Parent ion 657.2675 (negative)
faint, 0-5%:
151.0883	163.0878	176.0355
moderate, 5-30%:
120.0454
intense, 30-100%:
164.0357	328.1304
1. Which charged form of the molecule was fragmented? [2M-H]-
2. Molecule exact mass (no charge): 329.1376
3. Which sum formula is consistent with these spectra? C17H19N3O4
4. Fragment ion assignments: 328.1304 C17H18N3O4-; 164.0357 C8H6NO3-; 120.0454 C7H6NO-
5. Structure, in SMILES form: CCc1n[nH]c(=O)c(CNC(=O)c2cccc(C(=O)O)c2)c1CC
6. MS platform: Bruker timsTOF Pro 2
7. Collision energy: stepped 20/40/60 eV
8. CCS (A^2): 253.6
